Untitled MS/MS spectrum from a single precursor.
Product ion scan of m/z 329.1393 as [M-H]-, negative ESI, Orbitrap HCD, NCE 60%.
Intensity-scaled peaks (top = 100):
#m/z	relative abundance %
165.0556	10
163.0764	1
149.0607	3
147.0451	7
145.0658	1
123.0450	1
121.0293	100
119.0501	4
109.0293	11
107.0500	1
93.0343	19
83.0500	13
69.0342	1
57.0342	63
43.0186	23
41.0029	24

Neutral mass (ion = [M-H]-): 329.1393 + 1.0073 = 330.1466 Da.
A 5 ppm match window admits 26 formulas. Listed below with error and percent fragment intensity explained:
C17H24F2O2S +0.2 ppm, 100%
C19H22O5 -0.4 ppm, 100%
C16H23FO6 -3.9 ppm, 100%
Result: C19H22O5 (-0.4 ppm, RDBE 9). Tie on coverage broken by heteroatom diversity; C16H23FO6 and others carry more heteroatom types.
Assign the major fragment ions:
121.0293 C7H5O2-, loss of C12H16O3
93.0343 C6H5O-, loss of C13H16O4
57.0342 C3H5O-, loss of C16H16O4
43.0186 C2H3O-, loss of C17H18O4
41.0029 C2HO-, loss of C17H20O4
Substructure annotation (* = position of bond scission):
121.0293 *Cc1ccc(O)c(O)c1
93.0343 *c1ccc(O)cc1
Top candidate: (5S)-7-(3,4-dihydroxyphenyl)-5-hydroxy-1-(4-hydroxyphenyl)heptan-3-one, C19H22O5, SMILES C(O)(CCc1ccc(O)c(O)c1)CC(=O)CCc1ccc(O)cc1
WARNING: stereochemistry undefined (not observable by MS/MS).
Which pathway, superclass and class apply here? Shikimates and Phenylpropanoids > Diarylheptanoids
